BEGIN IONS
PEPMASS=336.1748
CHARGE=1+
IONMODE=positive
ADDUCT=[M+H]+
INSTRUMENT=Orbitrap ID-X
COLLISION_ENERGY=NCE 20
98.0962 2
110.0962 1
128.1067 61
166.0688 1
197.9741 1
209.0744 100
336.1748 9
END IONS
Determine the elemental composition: C17H25N3O2S
What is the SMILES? O=C(NCCc1nc2c(s1)CCCC2)N1CCC2(CCO2)CC1
